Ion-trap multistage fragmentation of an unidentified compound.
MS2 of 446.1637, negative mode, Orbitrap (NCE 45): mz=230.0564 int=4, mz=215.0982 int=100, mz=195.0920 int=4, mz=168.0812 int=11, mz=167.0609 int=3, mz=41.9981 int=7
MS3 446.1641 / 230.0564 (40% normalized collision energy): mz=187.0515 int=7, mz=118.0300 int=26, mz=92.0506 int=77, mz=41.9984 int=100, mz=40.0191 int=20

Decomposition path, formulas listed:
C24H21FN5O3-, minus C13H13FN2 gives C11H8N3O3-
{"adduct": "[M-H]-", "formula": "C24H22FN5O3", "smiles": "c1(C2(C)NC(=O)NC2=O)cccc(NC(=O)c2nn(-c3ccc(C)cc3F)c3c2CCC3)c1"}
